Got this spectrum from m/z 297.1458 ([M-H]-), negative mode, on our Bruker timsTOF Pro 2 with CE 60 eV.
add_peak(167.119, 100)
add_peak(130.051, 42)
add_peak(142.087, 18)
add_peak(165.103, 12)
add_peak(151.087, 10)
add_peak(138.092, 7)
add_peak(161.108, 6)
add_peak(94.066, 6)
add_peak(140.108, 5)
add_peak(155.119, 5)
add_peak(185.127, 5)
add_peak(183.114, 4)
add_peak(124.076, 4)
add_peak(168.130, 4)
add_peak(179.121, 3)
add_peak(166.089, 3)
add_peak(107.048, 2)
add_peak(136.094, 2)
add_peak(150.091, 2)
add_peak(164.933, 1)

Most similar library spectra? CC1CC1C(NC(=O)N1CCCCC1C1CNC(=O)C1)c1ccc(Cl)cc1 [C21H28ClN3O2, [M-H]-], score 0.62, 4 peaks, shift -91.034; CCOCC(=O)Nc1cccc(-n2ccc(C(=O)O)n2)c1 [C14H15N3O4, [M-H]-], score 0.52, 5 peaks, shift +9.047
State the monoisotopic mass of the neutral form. 298.1529
Which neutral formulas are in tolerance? C10H18F4N6 (+0.6 ppm), C14H22N2O5 (+0.7 ppm), C8H23N6O4P (+4.1 ppm), C15H23FN2OS (+5.2 ppm); 27 CHNOPSFCl formulas within 10 ppm
Q: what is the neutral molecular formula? C14H22N2O5
Which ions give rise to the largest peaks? 167.119 C9H15N2O-, 165.103 C9H13N2O-, 161.108 C10H13N2-, 151.087 C8H11N2O-, 142.087 C7H12NO2-, 138.092 C8H12NO-, 130.051 C5H8NO3-, 94.066 C6H8N-
Connectivity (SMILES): CC(=O)NC(C(=O)N1CCOC(C(=O)O)C1)C1CCCC1
Title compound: 4-(2-cyclopentyl-2-acetamidoacetyl)morpholine-2-carboxylic acid
